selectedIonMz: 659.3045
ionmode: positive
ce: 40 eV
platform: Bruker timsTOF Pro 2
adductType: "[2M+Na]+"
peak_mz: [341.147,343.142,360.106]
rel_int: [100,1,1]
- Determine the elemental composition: C17H22N2O4
- Assign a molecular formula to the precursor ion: C34H44N4NaO8+
